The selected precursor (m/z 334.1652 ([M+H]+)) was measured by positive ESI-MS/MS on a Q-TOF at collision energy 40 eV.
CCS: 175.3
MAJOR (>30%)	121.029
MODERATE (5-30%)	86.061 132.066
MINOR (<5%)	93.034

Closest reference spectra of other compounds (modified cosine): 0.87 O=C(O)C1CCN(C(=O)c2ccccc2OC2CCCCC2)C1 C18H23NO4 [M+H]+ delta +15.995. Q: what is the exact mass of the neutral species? 333.1576. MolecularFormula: C18H23NO5. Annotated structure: O=C(O)C1CN(C(=O)c2ccccc2OC2CCCCC2)CCO1. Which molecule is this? 4-[2-(cyclohexyloxy)benzoyl]morpholine-2-carboxylic acid.
